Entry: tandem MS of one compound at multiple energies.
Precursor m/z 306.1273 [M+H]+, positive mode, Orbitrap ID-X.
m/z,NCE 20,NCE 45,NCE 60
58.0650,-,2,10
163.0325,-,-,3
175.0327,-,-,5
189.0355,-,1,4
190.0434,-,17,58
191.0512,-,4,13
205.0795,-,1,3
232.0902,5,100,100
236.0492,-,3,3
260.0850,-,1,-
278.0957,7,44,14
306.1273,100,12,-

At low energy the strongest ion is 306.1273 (C15H20N3O2S+), but at high energy 232.0902 (C12H14N3S+) outgrows it.
Fragments	278.0957 C13H16N3O2S+; 232.0902 C12H14N3S+; 191.0512 C9H9N3S+; 190.0434 C9H8N3S+; 58.0650 C3H8N+
Formula	C15H19N3O2S
Smiles	CCCNc1ncnc2sc3c(c12)C(C(=O)OCC)CC3
